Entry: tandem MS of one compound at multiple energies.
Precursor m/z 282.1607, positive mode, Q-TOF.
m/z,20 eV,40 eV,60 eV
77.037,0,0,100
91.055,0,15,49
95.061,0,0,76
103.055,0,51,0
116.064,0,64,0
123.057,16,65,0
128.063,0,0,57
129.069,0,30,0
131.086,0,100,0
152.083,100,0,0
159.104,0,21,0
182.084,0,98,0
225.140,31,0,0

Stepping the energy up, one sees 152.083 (C7H10N3O+) lose its lead to 77.037 (C6H5+).
Question: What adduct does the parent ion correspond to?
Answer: [M+H-CH3OH]+
Question: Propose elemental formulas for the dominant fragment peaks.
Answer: 159.104 C11H13N+, 152.083 C7H10N3O+, 131.086 C10H11+, 129.069 C10H9+, 123.057 C6H7N2O+, 116.064 C9H8+, 103.055 C8H7+, 95.061 C5H7N2+
Question: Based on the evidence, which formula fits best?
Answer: C18H23N3O2
Question: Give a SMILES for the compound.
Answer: COCc1nn(C)cc1C(=O)N(C)CC1(c2ccccc2)CC1
